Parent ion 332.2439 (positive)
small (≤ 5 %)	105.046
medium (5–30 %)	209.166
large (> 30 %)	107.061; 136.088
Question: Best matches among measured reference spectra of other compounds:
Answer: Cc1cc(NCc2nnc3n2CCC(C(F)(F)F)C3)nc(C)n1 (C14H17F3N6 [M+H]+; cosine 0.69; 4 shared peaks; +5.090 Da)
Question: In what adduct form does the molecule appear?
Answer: [M+H]+
Question: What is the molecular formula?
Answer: C18H29N5O
Question: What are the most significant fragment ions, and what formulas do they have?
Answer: 209.166 C12H21N2O+, 136.088 C7H10N3+, 107.061 C6H7N2+
Question: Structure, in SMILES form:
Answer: CN(Cc1cnn2c1CNCC2)C1CCN(C2CCCCC2)C1=O
Question: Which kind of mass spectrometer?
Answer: Bruker timsTOF Pro 2
Question: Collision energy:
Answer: 20/40/60 eV combined
Question: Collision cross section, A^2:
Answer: 252.5
